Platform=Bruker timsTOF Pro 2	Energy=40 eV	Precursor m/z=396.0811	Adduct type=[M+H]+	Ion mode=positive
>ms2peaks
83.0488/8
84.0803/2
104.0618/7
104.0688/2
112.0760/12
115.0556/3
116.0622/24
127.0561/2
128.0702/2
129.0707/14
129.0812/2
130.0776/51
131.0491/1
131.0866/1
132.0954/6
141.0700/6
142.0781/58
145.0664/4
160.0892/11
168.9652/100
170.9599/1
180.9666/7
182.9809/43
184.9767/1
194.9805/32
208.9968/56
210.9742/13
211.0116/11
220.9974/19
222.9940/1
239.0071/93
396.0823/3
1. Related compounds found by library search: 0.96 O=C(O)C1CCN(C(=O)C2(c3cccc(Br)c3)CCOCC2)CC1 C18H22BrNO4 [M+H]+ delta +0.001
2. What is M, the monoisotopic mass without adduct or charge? 395.0732
3. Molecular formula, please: C18H22BrNO4
4. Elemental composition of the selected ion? C18H23BrNO4+
5. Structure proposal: CC1(C(=O)O)CCN(C(=O)C2(c3cccc(Br)c3)CCOCC2)C1
